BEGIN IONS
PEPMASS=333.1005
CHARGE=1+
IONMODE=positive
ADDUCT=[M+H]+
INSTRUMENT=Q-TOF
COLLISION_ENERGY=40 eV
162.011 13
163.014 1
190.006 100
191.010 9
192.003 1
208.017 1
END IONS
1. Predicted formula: C17H17ClN2O3
2. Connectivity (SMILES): CC1CC(C(=O)O)CN(C(=O)c2ccc(Cl)c3cccnc23)C1
